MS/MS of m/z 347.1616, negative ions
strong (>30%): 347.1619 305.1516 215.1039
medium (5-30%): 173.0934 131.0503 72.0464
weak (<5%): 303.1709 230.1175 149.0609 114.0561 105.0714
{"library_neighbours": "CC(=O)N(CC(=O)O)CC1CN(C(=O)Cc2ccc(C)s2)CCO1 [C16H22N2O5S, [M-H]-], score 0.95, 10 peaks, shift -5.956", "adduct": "[M-H]-", "formula": "C18H24N2O5", "fragments": "305.1516 C16H21N2O4-, 215.1039 C9H15N2O4-, 173.0934 C7H13N2O3-, 131.0503 C9H7O-, 72.0464 C3H6NO-", "smiles": "c1cccc(C)c1CC(=O)N1CCOC(CN(CC(=O)O)C(C)=O)C1", "instrument": "Bruker timsTOF Pro 2", "collision_energy": "20 eV", "ccs": "181.6"}
